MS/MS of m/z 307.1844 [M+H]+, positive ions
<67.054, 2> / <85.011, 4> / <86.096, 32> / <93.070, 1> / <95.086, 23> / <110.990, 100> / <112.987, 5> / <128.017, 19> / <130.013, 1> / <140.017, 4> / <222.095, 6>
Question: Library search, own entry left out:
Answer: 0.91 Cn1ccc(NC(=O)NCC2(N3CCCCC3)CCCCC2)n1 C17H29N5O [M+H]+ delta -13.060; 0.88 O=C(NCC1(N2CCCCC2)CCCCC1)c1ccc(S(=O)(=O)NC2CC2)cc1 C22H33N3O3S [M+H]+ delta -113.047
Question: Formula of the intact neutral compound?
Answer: C17H26N2OS
Question: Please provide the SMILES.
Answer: O=C(NCC1(N2CCCCC2)CCCCC1)c1cccs1
Question: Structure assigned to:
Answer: N-{[1-(piperidin-1-yl)cyclohexyl]methyl}thiophene-2-carboxamide
Question: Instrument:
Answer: Bruker timsTOF Pro 2
Question: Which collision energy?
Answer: 40 eV
Question: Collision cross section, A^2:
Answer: 171.9
